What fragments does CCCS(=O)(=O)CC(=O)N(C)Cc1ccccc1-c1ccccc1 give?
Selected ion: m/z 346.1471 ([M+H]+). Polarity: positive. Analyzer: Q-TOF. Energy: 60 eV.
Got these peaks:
# MZ,intensity,annotation
128.0630,0.05,
141.0707,0.05,
151.0549,0.08,C12H7+
152.0626,0.92,C12H8+
165.0705,1.00,C13H9+
167.0863,0.41,C13H11+
CCS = 176.7
